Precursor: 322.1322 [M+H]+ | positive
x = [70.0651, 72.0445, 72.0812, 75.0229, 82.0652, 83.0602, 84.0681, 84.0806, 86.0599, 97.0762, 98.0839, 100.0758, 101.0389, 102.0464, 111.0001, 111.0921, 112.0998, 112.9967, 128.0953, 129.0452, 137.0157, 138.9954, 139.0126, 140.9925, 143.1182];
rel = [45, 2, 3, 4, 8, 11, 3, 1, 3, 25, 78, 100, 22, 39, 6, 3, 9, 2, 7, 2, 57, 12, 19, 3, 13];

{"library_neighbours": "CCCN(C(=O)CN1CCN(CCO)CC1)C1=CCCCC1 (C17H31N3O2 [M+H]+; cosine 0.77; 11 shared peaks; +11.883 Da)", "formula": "C16H20ClN3O2", "fragments": "143.1182 C7H15N2O+, 100.0758 C5H10NO+, 98.0839 C5H10N2+, 97.0762 C5H9N2+, 70.0651 C4H8N+", "smiles": "OCCN1CCN(Cc2ncc(-c3cccc(Cl)c3)o2)CC1", "instrument": "Bruker timsTOF Pro 2", "collision_energy": "60 eV", "ccs": "181.1"}
